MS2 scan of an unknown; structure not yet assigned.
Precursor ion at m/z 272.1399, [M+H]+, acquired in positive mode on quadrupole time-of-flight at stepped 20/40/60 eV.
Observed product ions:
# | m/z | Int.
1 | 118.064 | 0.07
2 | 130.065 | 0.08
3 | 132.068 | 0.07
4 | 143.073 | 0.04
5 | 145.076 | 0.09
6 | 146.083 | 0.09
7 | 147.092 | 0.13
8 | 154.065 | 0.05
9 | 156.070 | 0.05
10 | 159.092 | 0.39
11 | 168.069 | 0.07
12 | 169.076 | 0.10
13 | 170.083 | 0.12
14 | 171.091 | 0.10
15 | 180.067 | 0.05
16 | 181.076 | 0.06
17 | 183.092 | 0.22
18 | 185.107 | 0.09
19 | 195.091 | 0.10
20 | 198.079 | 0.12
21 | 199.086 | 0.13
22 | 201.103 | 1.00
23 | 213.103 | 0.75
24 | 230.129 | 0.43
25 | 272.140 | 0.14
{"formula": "C15H17N3O2", "smiles": "CC(=O)N1CC(C(=O)Nc2ccc3[nH]c(C)cc3c2)C1", "name": "1-acetyl-N-(2-methyl-1H-indol-5-yl)azetidine-3-carboxamide"}
